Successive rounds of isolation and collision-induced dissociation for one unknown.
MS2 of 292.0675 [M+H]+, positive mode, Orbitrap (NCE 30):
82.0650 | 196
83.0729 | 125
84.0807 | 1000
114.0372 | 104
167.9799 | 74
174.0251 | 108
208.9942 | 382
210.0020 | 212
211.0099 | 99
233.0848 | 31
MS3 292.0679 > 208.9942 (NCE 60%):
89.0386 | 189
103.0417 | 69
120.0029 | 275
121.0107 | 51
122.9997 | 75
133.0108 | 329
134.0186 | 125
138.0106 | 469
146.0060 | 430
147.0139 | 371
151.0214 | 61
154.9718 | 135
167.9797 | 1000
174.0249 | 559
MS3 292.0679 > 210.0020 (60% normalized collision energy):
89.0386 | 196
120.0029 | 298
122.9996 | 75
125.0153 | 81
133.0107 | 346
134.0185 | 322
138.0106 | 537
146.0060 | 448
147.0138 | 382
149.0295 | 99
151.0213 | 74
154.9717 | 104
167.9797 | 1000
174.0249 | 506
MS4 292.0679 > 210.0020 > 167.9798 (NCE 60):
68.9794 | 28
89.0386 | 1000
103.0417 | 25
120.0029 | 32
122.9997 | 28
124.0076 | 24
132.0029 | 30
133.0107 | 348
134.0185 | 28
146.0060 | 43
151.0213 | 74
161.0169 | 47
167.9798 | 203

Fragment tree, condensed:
C14H15ClN3S+ -(C5H9N)-> C9H6ClN2S+
C14H15ClN3S+ -(C5H8N)-> C9H7ClN2S+ -(CH2N2)-> C8H5ClS+
FORMULA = C14H14ClN3S
CLASS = Organoheterocyclic compounds > Azoles > Thiazoles
SMILES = Clc1ccc(-c2csc(NN=C3CCCC3)n2)cc1
NAME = CPTH2
